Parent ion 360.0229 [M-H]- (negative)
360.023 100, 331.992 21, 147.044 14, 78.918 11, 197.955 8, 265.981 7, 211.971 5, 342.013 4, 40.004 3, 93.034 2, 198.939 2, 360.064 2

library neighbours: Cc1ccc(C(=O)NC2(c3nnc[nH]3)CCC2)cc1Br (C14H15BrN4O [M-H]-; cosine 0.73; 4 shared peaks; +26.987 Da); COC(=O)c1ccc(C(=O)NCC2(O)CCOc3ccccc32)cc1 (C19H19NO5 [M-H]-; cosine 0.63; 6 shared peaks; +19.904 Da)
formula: C17H16BrNO3
fragments: 331.992 C15H11BrNO3-; 147.044 C9H7O2-; 78.918 Br-
smiles: O=C(NCC1(O)CCOc2ccccc21)c1cccc(Br)c1
instrument: Orbitrap ID-X
collision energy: NCE 20
